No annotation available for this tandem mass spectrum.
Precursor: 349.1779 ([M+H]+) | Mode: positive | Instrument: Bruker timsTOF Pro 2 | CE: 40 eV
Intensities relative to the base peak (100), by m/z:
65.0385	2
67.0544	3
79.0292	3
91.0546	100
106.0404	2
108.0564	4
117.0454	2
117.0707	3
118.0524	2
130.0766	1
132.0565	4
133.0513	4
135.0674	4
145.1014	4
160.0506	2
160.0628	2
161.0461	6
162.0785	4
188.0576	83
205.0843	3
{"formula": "C19H20N6O", "smiles": "O=C(Nc1cnn(-c2ncccn2)c1)NC(c1ccccc1)C1CCC1"}
